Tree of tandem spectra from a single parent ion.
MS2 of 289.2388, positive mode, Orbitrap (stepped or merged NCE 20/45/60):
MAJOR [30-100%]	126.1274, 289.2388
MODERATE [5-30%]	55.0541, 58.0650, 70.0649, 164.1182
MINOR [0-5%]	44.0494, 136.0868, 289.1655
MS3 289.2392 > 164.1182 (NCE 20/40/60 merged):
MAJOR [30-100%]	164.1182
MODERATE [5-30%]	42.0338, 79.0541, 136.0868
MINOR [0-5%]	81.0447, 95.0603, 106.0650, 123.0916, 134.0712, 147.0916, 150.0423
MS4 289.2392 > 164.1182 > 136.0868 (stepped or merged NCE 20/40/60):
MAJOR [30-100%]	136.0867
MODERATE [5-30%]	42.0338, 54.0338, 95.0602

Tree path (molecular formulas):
C17H29N4+ -(C8H15N)-> C9H14N3+ -(C2H4)-> C7H10N3+
Adduct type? [M+H]+. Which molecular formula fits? C17H28N4. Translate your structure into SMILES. Cc1nc2c(c(NC(C)C3CCN(C)CC3)n1)CCCC2.
